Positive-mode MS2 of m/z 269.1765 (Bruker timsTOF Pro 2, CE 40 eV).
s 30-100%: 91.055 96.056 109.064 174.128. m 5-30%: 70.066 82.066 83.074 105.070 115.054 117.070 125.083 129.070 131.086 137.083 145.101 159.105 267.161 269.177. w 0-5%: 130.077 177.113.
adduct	[M+H]+
neutral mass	268.1688
precursor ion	C16H21N4+
fragments	174.128 C12H16N+, 159.105 C11H13N+, 137.083 C6H9N4+, 131.086 C10H11+, 117.070 C9H9+, 109.064 C5H7N3+, 96.056 C4H6N3+, 91.055 C7H7+
diagnostic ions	91.055 = benzyl/tropylium
formula	C16H20N4
rdbe	9
smiles	Nc1ccnc(CN2CCCC(c3ccccc3)C2)n1
name	2-[(3-phenylpiperidin-1-yl)methyl]pyrimidin-4-amine
